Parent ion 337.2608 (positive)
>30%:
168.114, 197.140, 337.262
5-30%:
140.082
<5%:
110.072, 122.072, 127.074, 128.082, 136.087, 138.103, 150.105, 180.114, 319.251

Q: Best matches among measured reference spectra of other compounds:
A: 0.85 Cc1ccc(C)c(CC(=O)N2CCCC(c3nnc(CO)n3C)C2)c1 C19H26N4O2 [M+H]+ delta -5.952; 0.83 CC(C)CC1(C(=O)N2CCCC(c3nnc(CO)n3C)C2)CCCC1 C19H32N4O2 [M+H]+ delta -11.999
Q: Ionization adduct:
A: [M+H]+
Q: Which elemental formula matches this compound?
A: C18H32N4O2
Q: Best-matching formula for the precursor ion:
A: C18H33N4O2+
Q: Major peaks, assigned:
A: 197.140 C9H17N4O+, 180.114 C9H14N3O+, 168.114 C8H14N3O+, 140.082 C6H10N3O+, 128.082 C5H10N3O+
Q: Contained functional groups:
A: amide; alcohol; piperidine
Q: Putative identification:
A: 3-ethyl-1-{3-[5-(hydroxymethyl)-4-methyl-4H-1,2,4-triazol-3-yl]piperidin-1-yl}heptan-1-one
Q: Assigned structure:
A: C(C)CCC(CC)CC(=O)N1CCCC(c2nnc(CO)n2C)C1
Q: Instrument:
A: Bruker timsTOF Pro 2
Q: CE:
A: 20/40/60 eV combined
Q: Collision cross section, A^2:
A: 185.8
